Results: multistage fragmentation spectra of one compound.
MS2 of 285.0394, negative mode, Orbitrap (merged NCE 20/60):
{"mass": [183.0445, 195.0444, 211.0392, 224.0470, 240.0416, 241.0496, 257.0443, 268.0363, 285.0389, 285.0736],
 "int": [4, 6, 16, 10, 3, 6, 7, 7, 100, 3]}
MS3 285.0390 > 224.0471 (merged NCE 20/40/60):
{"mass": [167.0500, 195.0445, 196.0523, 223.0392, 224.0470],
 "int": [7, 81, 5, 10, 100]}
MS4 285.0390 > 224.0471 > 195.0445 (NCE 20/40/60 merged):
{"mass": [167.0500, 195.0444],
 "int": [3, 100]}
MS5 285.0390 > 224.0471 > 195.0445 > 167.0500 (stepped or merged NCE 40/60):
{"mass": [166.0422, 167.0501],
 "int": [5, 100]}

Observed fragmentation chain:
C15H9O6- -(CHO3)-> C14H8O3- -(CHO)-> C13H7O2- -(CO)-> C12H7O-
Adduct: [M-H]-
Formula: C15H10O6
Name: Citreorosein
Smiles: O=C1c2cc(O)cc(O)c2C(=O)c2c(O)cc(CO)cc21
